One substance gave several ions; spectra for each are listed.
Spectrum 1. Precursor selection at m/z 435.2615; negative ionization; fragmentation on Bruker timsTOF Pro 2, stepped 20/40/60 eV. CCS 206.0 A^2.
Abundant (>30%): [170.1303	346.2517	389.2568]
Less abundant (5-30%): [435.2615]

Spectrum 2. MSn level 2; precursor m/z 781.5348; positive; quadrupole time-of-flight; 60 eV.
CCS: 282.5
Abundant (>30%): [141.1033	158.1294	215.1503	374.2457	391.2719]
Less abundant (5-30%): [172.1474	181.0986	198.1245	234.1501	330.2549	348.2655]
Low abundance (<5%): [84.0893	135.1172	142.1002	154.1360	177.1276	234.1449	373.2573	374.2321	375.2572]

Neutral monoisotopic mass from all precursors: 390.2633 from 435.2615 as [M+HCOO]-, 390.2638 from 781.5348 as [2M+H]+.
- Which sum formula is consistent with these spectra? C21H34N4O3
- Top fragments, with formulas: from the [M+HCOO]- precursor, 389.2568 C21H33N4O3-; 346.2517 C20H32N3O2-; 170.1303 C8H16N3O-
- Structural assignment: NC(=O)N1CCCC(CNC(=O)CNC(=O)CC23CC4CC(CC(C4)C2)C3)C1
- Common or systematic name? 3-({2-[2-(adamantan-1-yl)acetamido]acetamido}methyl)piperidine-1-carboxamide
